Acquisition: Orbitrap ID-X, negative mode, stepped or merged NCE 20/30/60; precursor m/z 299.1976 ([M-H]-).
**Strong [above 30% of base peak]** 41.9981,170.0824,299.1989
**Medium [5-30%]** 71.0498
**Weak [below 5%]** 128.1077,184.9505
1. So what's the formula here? C15H28N2O4
2. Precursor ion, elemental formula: C15H27N2O4-
3. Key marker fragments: 41.9981 = cyanate
4. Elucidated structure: C(CNC(=O)N1CCOC(C(C)C)C1)C1(O)CCOCC1
5. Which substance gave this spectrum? N-[2-(4-hydroxyoxan-4-yl)ethyl]-2-(propan-2-yl)morpholine-4-carboxamide
